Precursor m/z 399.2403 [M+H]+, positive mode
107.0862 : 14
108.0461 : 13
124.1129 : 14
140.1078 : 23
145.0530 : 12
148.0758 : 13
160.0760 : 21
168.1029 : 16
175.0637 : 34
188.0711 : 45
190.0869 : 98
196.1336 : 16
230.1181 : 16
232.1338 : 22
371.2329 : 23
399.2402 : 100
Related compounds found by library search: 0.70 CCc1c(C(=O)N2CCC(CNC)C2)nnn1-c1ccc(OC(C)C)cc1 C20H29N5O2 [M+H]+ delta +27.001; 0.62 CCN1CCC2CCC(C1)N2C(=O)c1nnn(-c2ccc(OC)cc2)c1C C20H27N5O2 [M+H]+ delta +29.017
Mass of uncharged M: 398.2318
Q: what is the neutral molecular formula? C22H30N4O3
Key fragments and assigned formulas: 168.1029 C9H14NO2+, 140.1078 C8H14NO+, 107.0862 C8H11+
Structure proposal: CCc1c(C(=O)N2CC3CCCC(C2)C3O)nnn1-c1ccc(OC(C)C)cc1
MS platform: Bruker timsTOF Pro 2
Collision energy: stepped 20/40/60 eV
CCS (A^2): 207.3
